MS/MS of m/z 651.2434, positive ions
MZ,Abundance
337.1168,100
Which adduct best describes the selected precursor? [2M+Na]+
Q: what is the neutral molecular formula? C17H18N2O4
Which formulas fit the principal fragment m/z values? 337.1168 C17H18N2NaO4+
Instrument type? Bruker timsTOF Pro 2
Collision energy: 20 eV
Collision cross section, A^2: 235.3
